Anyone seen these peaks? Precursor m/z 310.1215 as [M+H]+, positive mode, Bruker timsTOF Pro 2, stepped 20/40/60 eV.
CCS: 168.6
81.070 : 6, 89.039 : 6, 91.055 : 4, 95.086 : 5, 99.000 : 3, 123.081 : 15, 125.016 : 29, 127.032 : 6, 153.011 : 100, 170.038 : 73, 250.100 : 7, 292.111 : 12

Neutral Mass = 309.1132
Formula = C16H20ClNO3
Rdbe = 7
Smiles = Cc1ccc(C(=O)NC2(CC(=O)O)CCCCC2)c(Cl)c1
Name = 2-[1-(2-chloro-4-methylbenzamido)cyclohexyl]acetic acid
